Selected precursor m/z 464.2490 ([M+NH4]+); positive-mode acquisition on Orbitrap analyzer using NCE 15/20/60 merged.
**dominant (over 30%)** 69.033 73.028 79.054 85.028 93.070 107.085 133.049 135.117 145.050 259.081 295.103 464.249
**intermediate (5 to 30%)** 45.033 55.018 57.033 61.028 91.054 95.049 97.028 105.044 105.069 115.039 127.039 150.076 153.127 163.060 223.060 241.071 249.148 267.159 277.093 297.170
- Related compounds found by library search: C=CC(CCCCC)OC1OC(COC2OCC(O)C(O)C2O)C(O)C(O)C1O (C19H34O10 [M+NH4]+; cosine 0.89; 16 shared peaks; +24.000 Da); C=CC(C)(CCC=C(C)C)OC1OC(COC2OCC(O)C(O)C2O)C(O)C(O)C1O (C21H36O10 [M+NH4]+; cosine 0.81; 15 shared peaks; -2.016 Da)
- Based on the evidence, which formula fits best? C21H34O10
- Fragment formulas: 145.050 C6H9O4+, 135.117 C10H15+, 93.070 C7H9+, 85.028 C4H5O2+, 73.028 C3H5O2+
- Molecule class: Prenol lipids / Terpene glycosides
- NP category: Terpenoids > Monoterpenoids > Pinane monoterpenoids
- Structure, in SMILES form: CC1(C)C2CC=C(COC3OC(COC4OCC(O)C(O)C4O)C(O)C(O)C3O)C1C2
- Exam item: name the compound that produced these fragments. [(1S,5R)-6,6-Dimethylbicyclo[3.1.1]hept-2-en-2-yl]methyl 6-O-alpha-L-arabinopyranosyl-beta-D-glucopyranoside
